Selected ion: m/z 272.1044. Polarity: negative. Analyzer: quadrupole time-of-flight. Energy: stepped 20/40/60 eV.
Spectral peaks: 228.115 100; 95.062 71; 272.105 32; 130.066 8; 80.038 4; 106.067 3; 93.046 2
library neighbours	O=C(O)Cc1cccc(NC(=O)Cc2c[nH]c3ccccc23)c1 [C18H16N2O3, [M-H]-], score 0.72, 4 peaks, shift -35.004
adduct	[M-H]-
neutral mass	273.1113
formula	C14H15N3O3
fragments	228.115 C13H14N3O-; 95.062 C5H7N2-; 80.038 C4H4N2-
smiles	CCc1cc(C(=O)Nc2ccc(C)c(C(=O)O)c2)n[nH]1
